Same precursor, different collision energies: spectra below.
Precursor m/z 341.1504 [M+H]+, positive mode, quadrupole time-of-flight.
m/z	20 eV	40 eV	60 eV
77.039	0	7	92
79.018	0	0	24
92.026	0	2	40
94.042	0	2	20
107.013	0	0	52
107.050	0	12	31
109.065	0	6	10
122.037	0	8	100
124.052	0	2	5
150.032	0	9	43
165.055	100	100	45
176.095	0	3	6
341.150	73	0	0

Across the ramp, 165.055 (C9H9O3+) is the base peak at the low end and 122.037 (C7H6O2+) at the high end.
1. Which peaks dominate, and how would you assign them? 165.055 C9H9O3+, 122.037 C7H6O2+, 107.050 C7H7O+, 94.042 C6H6O+, 92.026 C6H4O+, 77.039 C6H5+
2. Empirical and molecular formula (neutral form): C19H20N2O4
3. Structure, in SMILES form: COc1ccc(OC)c(C(=O)Nc2ccc3c(c2)CCC(=O)N3C)c1
4. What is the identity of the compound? 2,5-dimethoxy-N-(1-methyl-2-oxo-1,2,3,4-tetrahydroquinolin-6-yl)benzamide
